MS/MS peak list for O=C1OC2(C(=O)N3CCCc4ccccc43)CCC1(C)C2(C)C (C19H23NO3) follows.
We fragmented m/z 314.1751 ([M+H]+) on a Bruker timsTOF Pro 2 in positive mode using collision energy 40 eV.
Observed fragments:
83.086=16 [C6H11+]  97.101=11 [C7H13+]  107.086=9 [C8H11+]  109.102=9 [C8H13+]  115.055=6 [C9H7+]  117.057=6 [C8H7N+]  118.065=16 [C8H8N+]  132.045=100 [C8H6NO+]  132.081=42 [C9H10N+]  142.066=32 [C10H8N+]  160.076=69 [C10H10NO+]  172.076=8 [C11H10NO+]  184.112=8 [C13H14N+]  186.091=15 [C12H12NO+]  198.092=11 [C13H12NO+]  212.108=9 [C14H14NO+]
